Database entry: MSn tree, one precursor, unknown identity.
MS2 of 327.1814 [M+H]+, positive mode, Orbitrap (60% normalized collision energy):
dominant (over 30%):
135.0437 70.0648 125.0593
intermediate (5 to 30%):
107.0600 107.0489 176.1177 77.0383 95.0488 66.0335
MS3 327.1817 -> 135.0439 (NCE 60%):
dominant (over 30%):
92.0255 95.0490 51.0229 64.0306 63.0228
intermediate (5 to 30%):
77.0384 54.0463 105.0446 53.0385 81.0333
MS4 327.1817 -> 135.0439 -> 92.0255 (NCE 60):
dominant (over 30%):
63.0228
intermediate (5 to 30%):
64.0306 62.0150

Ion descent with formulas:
C18H23N4O2+ -(C10H16N4)-> C8H7O2+ -(C2H3O)-> C6H4O+
Provide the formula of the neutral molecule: C18H22N4O2. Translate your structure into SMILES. COc1cccc(C(=O)NCc2nc(C)cc(N3CCCC3)n2)c1.
